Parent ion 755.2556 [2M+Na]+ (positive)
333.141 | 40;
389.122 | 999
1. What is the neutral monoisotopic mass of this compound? 366.1328
2. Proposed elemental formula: C19H18N4O4
3. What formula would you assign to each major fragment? 389.122 C19H18N4NaO4+
4. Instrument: Bruker timsTOF Pro 2
5. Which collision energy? 40 eV
6. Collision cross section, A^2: 266.8
